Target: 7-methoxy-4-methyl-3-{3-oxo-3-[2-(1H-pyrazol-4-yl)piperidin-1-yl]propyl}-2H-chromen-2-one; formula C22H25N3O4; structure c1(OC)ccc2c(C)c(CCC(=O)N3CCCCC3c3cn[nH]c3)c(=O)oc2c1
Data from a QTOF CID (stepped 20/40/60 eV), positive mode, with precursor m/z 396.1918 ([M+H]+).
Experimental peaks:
175.076 76
203.072 999
217.087 95
245.082 701
396.192 130
